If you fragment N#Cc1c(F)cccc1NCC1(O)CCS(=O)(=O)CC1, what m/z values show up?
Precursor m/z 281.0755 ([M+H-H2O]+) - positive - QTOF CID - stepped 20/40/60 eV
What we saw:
BIG PEAKS [30-100%] at m/z 150.061 [C5H12NO2S+]	215.099 [C13H12FN2+]	216.104	281.077 [C13H14FN2O2S+].
MID-SIZE PEAKS [5-30%] at m/z 122.041 [C7H5FN+]	122.044	136.061	148.056 [C9H7FN+]	149.053	161.063	185.061	185.068	187.065	189.076	189.086	198.073 [C13H9FN+]	199.072	200.077	200.082.
CCS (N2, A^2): 158.6
